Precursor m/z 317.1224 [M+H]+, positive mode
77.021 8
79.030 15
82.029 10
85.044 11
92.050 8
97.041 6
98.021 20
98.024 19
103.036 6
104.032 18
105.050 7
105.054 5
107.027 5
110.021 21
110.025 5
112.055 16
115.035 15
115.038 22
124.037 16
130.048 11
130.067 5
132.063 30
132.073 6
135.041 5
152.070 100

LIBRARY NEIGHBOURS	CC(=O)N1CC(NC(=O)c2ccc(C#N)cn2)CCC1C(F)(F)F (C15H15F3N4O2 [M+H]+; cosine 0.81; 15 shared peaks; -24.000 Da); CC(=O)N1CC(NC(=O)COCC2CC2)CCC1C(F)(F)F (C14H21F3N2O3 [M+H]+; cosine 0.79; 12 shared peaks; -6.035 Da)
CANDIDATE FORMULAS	C13H15F3N4O2 (+1.3 ppm), C10H16F4N4O3 (-2.3 ppm), C11H26ClN2O2PS (+3.2 ppm); 53 CHNOPSFCl formulas within 10 ppm
FORMULA	C13H15F3N4O2
RDBE	7
SMILES	CC(=O)N1CC(NC(=O)c2cncnc2)CCC1C(F)(F)F
NAME	N-[1-acetyl-6-(trifluoromethyl)piperidin-3-yl]pyrimidine-5-carboxamide
INSTRUMENT	Bruker timsTOF Pro 2
COLLISION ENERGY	60 eV
CCS	166.4
